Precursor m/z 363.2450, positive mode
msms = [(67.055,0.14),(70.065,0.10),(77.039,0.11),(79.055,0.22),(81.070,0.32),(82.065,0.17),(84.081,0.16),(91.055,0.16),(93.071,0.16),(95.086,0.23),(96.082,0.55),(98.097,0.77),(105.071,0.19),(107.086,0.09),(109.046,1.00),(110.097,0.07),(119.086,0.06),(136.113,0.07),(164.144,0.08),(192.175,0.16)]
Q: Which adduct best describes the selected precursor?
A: [M+H]+
Q: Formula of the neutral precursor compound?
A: C21H31FN2O2
Q: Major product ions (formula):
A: 109.046 C7H6F+; 98.097 C6H12N+; 96.082 C6H10N+; 95.086 C7H11+; 84.081 C5H10N+; 82.065 C5H8N+; 81.070 C6H9+; 79.055 C6H7+
Q: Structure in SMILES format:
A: CC1CCC(O)C(C2CCCCN2CC(=O)NCc2ccccc2F)C1
Q: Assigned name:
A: N-[(2-fluorophenyl)methyl]-2-[2-(2-hydroxy-5-methylcyclohexyl)piperidin-1-yl]acetamide
Q: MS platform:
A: Bruker timsTOF Pro 2
Q: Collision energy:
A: 60 eV
Q: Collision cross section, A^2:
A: 190.0
